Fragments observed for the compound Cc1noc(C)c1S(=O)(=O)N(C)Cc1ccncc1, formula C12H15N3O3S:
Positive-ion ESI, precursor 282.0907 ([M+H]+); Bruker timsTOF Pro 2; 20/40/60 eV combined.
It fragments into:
78.034:0.03 <C5H4N+>, 79.042:0.16 <C5H5N+>, 80.050:0.51 <C5H6N+>, 93.058:0.10 <C6H7N+>, 94.066:0.11 <C6H8N+>, 104.050:0.03 <C7H6N+>, 107.061:0.43 <C6H7N2+>, 121.077:1.00 <C7H9N2+>, 282.091:0.82 <C12H16N3O3S+>
